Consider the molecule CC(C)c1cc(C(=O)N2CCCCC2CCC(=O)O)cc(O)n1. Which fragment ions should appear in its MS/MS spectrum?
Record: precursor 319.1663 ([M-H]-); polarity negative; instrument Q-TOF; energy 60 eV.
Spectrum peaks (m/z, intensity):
(94.0297) 9 "C5H4NO-", (108.0444) 3 "C6H6NO-", (108.0815) 100 "C7H10N-", (121.0547) 3 "C7H7NO-", (134.0615) 5 "C8H8NO-", (135.0694) 4 "C8H9NO-", (136.0768) 35 "C8H10NO-".
